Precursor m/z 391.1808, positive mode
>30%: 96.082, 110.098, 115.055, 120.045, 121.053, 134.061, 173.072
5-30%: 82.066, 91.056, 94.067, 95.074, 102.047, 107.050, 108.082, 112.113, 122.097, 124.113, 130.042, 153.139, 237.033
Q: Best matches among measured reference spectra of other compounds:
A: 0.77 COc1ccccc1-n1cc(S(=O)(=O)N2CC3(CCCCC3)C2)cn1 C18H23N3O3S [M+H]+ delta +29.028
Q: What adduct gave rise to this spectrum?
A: [M+H]+
Q: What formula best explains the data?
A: C19H26N4O3S
Q: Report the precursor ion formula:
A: C19H27N4O3S+
Q: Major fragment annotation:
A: 173.072 C10H9N2O+; 110.098 C7H12N+; 96.082 C6H10N+
Q: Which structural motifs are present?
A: methoxy; tertiary amine; sulfonamide; benzene ring; piperidine; pyrrolidine; pyrazole
Q: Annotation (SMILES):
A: COc1ccccc1-n1cc(S(=O)(=O)N2CCC3(CCCN(C)C3)C2)cn1
Q: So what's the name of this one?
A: 2-{[1-(2-methoxyphenyl)-1H-pyrazol-4-yl]sulfonyl}-7-methyl-2,7-diazaspiro[4.5]decane
Q: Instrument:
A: Bruker timsTOF Pro 2
Q: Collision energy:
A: 60 eV
Q: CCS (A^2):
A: 197.4
